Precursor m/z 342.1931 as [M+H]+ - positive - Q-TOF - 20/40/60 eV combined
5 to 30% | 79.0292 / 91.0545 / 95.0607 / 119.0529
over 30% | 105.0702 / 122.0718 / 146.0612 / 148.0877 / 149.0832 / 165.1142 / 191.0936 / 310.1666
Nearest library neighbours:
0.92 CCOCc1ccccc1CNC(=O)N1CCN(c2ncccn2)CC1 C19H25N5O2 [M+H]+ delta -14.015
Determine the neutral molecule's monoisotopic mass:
341.1852
Best-fit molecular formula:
C18H23N5O2
Annotate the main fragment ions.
310.1666 C17H20N5O+; 191.0936 C9H11N4O+; 165.1142 C8H13N4+; 149.0832 C7H9N4+; 148.0877 C8H10N3+; 146.0612 C9H8NO+; 122.0718 C6H8N3+; 105.0702 C8H9+
Annotated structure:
COCc1ccccc1CNC(=O)N1CCN(c2ncccn2)CC1
